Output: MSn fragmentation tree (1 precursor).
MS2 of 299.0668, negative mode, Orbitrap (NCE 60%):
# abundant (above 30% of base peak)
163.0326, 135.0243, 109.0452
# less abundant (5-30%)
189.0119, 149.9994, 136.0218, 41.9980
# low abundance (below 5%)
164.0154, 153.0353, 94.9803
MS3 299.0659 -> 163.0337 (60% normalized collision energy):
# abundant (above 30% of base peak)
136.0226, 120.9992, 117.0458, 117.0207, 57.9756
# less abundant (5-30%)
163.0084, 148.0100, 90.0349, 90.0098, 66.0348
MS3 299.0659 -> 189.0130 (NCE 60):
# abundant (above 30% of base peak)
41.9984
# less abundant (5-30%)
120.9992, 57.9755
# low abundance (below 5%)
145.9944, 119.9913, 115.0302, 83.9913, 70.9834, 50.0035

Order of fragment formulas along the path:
C16H12FN2OS- -(C8H5FO)-> C8H7N2S-
C16H12FN2OS- -(C7H7F)-> C9H5N2OS-
Q: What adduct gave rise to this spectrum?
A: [M-H]-
Q: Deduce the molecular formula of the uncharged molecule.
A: C16H13FN2OS
Q: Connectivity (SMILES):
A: Cc1nc2ccc(NC(=O)Cc3ccc(F)cc3)cc2s1
